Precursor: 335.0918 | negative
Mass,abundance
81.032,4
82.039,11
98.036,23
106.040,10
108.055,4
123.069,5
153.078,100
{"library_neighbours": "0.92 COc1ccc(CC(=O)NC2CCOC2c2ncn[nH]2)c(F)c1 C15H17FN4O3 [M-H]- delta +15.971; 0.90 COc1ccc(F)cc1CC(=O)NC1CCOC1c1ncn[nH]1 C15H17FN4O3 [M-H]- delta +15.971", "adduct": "[M-H]-", "formula": "C15H17ClN4O3", "smiles": "c1n[nH]c(C2OCCC2NC(=O)Cc2c(Cl)cccc2OC)n1", "instrument": "Bruker timsTOF Pro 2", "collision_energy": "60 eV", "ccs": "178.7"}
